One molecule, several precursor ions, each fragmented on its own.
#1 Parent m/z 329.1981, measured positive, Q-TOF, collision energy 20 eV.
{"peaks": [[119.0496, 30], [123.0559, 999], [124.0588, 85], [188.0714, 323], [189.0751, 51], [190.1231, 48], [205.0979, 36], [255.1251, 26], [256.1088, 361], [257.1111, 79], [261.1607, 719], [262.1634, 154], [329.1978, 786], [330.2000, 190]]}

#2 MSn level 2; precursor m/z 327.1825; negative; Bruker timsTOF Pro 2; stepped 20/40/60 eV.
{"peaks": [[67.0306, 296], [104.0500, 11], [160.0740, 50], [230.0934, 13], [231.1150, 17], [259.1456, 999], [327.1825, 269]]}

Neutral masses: 328.1908 from 329.1981 as [M+H]+; 328.1898 from 327.1825 as [M-H]-.
Formula	C18H24N4O2
Fragments	from the [M-H]- precursor, 259.1456 C15H19N2O2-; 67.0306 C3H3N2-
Smiles	CCC(C)NC(=O)c1cccc(CNC(=O)CCn2cccn2)c1
